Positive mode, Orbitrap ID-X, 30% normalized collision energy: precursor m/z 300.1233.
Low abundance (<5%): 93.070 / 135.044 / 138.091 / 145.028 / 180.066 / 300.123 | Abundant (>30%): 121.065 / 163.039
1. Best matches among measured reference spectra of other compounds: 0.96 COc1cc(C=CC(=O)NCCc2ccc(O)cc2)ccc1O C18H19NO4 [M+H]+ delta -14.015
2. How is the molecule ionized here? [M+H]+
3. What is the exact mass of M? 299.1158
4. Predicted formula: C17H17NO4
5. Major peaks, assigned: 163.039 C9H7O3+, 145.028 C9H5O2+, 121.065 C8H9O+
6. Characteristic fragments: 163.039 = caffeoyl acylium
7. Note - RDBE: 10
8. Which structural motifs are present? amide, phenol, benzene ring
9. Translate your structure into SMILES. c1c(C=CC(=O)NCCc2ccc(O)cc2)ccc(O)c1O
10. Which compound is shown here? n-trans-caffeoyltyramine
11. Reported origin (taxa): Lycium chinense, Limoniastrum guyonianum, Ceratostigma willmottianum, Annona montana and 2 more
